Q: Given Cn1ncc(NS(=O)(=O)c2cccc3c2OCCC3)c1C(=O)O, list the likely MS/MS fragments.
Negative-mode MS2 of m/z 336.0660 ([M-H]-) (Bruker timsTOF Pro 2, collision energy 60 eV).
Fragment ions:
strong (>30%): 133.066
medium (5-30%): 128.051 197.029 233.026 246.035
weak (<5%): 77.040 116.052 130.067 152.050 155.062 180.012 182.074 192.012 206.028 247.043 260.051
